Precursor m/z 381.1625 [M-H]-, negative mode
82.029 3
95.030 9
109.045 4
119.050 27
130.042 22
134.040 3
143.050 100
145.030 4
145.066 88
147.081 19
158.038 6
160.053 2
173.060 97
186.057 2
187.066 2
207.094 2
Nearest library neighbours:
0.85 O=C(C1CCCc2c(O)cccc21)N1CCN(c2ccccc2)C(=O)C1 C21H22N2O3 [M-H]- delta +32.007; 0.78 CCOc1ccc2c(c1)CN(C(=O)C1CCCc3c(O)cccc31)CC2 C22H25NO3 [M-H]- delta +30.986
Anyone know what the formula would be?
C22H23FN2O3
What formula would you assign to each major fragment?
173.060 C11H9O2-, 145.066 C10H9O-, 143.050 C10H7O-
RDB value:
12
Assigned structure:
O=C1CN(C(=O)C2CCCc3c(O)cccc32)CCN1Cc1cccc(F)c1
MS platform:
Bruker timsTOF Pro 2
Energy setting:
60 eV
CCS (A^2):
195.5
